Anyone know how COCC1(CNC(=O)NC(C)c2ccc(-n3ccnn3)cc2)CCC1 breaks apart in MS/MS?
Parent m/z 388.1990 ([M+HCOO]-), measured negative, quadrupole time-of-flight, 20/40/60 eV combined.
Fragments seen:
m/z 116.050: 0.14 C8H6N-, 144.057: 0.31 C8H6N3-, 159.094: 0.03 C10H11N2-, 342.193: 1.00 C18H24N5O2-, 388.201: 0.08
CCS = 200.1
